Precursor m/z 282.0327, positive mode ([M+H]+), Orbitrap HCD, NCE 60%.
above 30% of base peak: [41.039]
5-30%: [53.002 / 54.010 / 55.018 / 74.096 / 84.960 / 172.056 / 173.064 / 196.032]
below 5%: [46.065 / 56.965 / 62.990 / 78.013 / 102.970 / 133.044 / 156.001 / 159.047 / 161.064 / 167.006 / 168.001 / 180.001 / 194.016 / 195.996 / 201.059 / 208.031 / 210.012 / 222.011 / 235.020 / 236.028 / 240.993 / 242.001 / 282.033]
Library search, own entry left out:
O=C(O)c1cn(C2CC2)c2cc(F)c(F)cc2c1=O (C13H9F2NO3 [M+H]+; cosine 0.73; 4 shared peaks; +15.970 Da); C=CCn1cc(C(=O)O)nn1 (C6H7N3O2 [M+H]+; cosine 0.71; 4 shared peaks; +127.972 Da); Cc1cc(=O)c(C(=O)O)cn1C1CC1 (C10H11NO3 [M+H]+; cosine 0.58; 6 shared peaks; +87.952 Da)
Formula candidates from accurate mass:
C13H9ClFNO3 (-0.3 ppm), C11H11ClF3NS (+0.5 ppm), C8H6F3N3O5 (-1.9 ppm), C8H10Cl2FN5O (+2.8 ppm), C14H4F5N (-3.4 ppm); 22 CHNOPSFCl formulas within 5 ppm
Provide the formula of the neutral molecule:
C13H9ClFNO3
The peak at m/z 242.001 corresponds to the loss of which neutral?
C3H4
Inferred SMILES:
O=C(O)c1cn(C2CC2)c2cc(Cl)c(F)cc2c1=O
